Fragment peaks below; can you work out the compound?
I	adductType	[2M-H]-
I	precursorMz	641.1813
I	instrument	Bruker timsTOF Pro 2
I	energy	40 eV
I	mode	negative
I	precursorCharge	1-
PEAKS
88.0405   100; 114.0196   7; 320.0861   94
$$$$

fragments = 320.0861 C12H13F3N3O4-, 114.0196 C4H4NO3-, 88.0405 C3H6NO2-
formula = C12H14F3N3O4
rdbe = 6
smiles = c1ccc(CNC(=O)NCCC(=O)O)c(OCC(F)(F)F)n1
